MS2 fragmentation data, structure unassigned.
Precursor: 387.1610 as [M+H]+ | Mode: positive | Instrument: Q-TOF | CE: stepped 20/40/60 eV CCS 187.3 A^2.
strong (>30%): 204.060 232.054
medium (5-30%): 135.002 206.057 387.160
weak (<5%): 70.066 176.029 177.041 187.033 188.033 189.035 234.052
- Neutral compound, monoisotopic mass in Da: 386.1525
- Calculated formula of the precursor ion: C18H23N6O2S+
- Fragmentation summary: 232.054 C11H10N3OS+, 204.060 C10H10N3S+, 135.002 C6H3N2S+
- m/z 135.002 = C6H3N2S+
- Which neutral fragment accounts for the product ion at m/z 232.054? C7H13N3O
- Neutral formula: C18H22N6O2S
- Compute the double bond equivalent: 11
- Notes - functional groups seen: amide, pyrrolidine, thiophene, pyrimidine
- In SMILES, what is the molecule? CC(C)c1noc(CCNC(=O)C2CCCN2c2ncnc3sccc23)n1
